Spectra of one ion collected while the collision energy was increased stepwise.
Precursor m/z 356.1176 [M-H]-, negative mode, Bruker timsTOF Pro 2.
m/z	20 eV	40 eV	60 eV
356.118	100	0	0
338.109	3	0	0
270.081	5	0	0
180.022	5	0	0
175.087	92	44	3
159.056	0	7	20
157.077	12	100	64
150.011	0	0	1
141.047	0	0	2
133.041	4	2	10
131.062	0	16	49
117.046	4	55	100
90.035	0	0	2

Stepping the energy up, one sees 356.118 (C19H19ClN3O2-) lose its lead to 117.046 (C7H5N2-).
- State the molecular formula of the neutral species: C19H20ClN3O2
- 2D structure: Cc1cc(Cl)ccc1NCC(=O)N1c2ccccc2NC(=O)C1(C)C
